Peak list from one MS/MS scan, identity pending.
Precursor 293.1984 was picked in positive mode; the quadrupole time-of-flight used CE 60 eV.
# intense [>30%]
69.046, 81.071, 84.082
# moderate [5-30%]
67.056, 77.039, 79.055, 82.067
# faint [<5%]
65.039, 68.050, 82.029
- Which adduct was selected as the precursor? [M+H]+
- Neutral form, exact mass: 292.1899
- Interpret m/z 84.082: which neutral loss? C10H15N3O2
- Deduce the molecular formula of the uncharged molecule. C15H24N4O2
- Annotation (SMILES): C1CC(NC(=O)N2CCC(n3ccnc3)CC2)CCC1O
